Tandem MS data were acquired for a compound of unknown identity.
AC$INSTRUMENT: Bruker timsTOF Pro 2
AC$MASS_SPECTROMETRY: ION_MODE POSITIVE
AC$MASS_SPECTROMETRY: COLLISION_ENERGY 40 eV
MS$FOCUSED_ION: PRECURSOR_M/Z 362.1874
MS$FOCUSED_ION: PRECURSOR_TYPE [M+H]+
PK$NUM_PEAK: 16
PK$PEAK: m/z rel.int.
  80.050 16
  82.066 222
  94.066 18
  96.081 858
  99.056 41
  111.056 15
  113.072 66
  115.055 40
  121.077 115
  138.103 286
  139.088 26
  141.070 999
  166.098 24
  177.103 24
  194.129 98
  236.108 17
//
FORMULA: C22H23N3O2
SMILES: CCc1nnc(C23CCC2CCN3C(=O)Cc2cccc3ccccc23)o1
